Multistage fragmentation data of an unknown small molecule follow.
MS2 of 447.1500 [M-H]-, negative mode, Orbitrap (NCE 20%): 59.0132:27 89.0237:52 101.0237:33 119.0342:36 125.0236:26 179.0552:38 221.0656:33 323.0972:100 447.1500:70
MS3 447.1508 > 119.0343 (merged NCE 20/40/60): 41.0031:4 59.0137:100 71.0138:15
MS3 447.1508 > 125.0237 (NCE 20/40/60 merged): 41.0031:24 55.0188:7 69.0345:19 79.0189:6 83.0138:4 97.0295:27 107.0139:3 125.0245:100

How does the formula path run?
C19H27O12- -(C15H20O8)-> C4H7O4-
C19H27O12- -(C13H22O9)-> C6H5O3-
Q: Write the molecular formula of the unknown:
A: C19H28O12
Q: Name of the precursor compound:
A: Orcinol gentiobioside
Q: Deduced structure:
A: Cc1cc(O)cc(OC2OC(COC3OC(CO)C(O)C(O)C3O)C(O)C(O)C2O)c1
